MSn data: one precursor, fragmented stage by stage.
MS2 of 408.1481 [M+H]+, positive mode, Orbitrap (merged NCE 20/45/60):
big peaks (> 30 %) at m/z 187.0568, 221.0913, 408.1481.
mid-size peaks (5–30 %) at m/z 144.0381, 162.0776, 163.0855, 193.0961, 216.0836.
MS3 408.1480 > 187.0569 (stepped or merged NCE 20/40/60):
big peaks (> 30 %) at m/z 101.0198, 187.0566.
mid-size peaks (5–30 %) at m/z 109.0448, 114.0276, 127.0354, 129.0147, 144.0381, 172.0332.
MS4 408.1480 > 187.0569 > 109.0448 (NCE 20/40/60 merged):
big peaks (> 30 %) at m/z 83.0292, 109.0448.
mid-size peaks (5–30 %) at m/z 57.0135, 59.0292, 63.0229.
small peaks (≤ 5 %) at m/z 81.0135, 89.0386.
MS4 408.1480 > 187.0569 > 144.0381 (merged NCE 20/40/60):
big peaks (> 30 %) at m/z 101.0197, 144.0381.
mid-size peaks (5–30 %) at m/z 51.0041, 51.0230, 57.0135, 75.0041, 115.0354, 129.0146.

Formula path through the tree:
C18H20F2N5O4+ -(C9H11N5O2)-> C9H9F2O2+ -(C2H3FO2)-> C7H6F+
C18H20F2N5O4+ -(C9H11N5O2)-> C9H9F2O2+ -(C2H3O)-> C7H6F2O+
Q: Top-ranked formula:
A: C18H19F2N5O4
Q: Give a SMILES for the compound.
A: COc1cc(OC)c(F)c(COc2cnc(Nc3cnn(CCO)c3)nc2)c1F
